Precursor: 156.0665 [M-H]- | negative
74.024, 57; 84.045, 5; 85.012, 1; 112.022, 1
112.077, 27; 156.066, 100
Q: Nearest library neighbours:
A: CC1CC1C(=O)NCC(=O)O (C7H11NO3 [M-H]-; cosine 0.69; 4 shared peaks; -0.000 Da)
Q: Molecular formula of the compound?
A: C7H11NO3
Q: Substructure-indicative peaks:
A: 74.024 = glycinate
Q: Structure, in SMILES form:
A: O=C(O)CNC(=O)C1CCC1
Q: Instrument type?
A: Orbitrap ID-X
Q: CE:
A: NCE 20
